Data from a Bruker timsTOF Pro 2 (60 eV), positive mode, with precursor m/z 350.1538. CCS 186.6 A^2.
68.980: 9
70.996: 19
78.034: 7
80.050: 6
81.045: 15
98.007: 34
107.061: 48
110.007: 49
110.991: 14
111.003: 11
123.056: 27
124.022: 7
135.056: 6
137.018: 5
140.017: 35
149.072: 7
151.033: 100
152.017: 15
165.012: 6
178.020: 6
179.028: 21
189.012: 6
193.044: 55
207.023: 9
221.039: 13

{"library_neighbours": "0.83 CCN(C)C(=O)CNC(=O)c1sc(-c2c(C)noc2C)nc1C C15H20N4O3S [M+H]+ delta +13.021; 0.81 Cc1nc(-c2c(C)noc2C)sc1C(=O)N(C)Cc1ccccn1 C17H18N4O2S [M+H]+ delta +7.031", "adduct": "[M+H]+", "formula": "C17H23N3O3S", "smiles": "CCOCC1CCN(C(=O)c2sc(-c3c(C)noc3C)nc2C)C1"}
